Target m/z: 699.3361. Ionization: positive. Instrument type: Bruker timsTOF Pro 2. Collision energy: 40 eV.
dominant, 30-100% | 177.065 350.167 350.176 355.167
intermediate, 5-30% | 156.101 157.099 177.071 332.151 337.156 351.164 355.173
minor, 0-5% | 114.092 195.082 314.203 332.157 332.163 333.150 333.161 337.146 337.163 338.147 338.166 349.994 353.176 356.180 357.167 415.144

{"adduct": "[2M+H]+", "neutral_mass": "349.1638", "formula": "C17H23N3O5", "fragments": "177.065 C9H9N2O2+, 156.101 C8H14NO2+, 114.092 C6H12NO+", "name": "3-(1-{4-[(carbamoylamino)methyl]phenyl}-N-[(oxolan-2-yl)methyl]formamido)propanoic acid", "smiles": "O=C(N)NCc1ccc(C(=O)N(CCC(=O)O)CC2CCCO2)cc1"}
